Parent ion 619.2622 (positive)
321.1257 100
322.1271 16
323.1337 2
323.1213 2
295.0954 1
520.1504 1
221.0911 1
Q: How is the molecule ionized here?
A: [2M+Na]+
Q: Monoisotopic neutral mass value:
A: 298.1351
Q: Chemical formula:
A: C14H22N2O3S
Q: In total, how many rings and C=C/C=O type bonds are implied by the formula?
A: 5
Q: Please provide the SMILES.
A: c1(O)cccc(CN(CC2CC2)S(=O)(=O)N(C)CC)c1
Q: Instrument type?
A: Bruker timsTOF Pro 2
Q: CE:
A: 20 eV
Q: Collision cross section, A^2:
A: 236.7
